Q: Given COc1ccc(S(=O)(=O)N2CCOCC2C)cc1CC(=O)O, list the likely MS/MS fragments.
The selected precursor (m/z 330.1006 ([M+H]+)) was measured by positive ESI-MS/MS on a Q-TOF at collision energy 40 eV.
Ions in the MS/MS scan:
Strong (> 30 %) at m/z 109.065 [C7H9O+] / 133.028 [C8H5O2+] / 137.061 [C8H9O2+] / 149.023 [C8H5O3+] / 165.055 [C9H9O3+].
Medium (5–30 %) at m/z 77.038 [C6H5+] / 79.054 [C6H7+] / 81.070 [C6H9+] / 91.055 [C7H7+] / 94.042 / 100.076 [C5H10NO+] / 105.033 [C7H5O+] / 107.050 [C7H7O+] / 121.028 [C7H5O2+] / 134.036 [C8H6O2+] / 181.054.
CCS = 167.3
